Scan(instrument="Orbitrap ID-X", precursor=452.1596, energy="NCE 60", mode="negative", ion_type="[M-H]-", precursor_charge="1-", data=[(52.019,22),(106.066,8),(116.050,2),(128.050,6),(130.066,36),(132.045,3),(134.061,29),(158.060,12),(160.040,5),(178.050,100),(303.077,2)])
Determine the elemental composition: C27H23N3O4. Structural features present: amide; imide; benzene ring. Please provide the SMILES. Cc1ccccc1NC(=O)C1CCc2ccccc2N1C(=O)c1ccc2c(c1)C(=O)N(C)C2=O.
